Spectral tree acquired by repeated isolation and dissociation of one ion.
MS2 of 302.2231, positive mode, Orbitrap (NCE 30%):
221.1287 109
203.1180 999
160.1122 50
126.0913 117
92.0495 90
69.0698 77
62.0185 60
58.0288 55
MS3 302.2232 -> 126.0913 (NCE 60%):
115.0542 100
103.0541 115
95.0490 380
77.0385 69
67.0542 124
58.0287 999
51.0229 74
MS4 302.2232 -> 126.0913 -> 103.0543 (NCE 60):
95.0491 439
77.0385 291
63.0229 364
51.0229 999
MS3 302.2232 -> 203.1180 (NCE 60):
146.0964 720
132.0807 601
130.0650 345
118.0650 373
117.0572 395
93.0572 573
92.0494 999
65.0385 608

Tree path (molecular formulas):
C18H28N3O+ -(C11H16N2)-> C7H12NO+
C18H28N3O+ -(C6H13N)-> C12H15N2O+
adduct	[M+H]+
formula	C18H27N3O
smiles	CN(C(=O)N1CCC(Cc2cccnc2)CC1)C1CCCC1
name	N-cyclopentyl-N-methyl-4-[(pyridin-3-yl)methyl]piperidine-1-carboxamide
